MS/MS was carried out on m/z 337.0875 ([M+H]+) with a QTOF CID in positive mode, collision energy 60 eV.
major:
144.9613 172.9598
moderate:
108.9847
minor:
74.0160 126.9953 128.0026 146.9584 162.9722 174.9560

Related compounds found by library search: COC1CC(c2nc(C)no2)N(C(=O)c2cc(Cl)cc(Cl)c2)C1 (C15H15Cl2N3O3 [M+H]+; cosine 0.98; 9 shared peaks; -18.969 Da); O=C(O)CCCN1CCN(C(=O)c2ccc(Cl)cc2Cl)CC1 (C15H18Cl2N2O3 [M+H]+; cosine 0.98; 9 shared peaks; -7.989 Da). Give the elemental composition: C17H18Cl2N2O. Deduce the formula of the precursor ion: C17H19Cl2N2O+. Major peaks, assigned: 144.9613 C6H3Cl2+, 108.9847 C6H2Cl+. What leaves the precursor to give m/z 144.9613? C11H16N2O. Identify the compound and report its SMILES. CN(C)C(CNC(=O)c1cc(Cl)ccc1Cl)c1ccccc1.
